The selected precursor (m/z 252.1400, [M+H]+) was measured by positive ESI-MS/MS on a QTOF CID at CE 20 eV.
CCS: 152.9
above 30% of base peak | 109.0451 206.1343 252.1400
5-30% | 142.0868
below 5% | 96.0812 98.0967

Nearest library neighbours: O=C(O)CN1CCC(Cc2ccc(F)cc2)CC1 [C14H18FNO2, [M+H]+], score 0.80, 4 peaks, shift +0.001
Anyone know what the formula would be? C14H18FNO2
Deduce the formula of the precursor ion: C14H19FNO2+
Give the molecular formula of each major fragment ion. 206.1343 C13H17FN+; 142.0868 C7H12NO2+; 109.0451 C7H6F+; 98.0967 C6H12N+
Neutral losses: CH2O2 (formic acid (or H2O + CO)) to 206.1343
What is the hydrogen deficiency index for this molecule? 6
Propose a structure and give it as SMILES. c1ccc(F)c(CN2CCC(C)CC2C(=O)O)c1
